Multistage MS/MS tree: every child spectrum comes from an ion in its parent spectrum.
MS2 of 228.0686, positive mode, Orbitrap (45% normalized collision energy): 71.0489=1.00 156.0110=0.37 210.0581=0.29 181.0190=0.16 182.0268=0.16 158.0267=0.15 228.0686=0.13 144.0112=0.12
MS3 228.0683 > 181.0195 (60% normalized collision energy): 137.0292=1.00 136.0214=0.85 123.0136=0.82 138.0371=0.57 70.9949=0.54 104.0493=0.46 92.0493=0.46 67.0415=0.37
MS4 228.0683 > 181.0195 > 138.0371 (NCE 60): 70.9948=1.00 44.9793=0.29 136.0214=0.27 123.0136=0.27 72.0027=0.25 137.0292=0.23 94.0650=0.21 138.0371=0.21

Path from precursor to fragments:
C10H14NO3S+ -(C2H7O)-> C8H7NO2S+
Precursor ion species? [M+H]+. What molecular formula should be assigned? C10H13NO3S. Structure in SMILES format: Cc1nc(C2CCCOC2)sc1C(=O)O. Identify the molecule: 4-methyl-2-(oxan-3-yl)-1,3-thiazole-5-carboxylic acid.
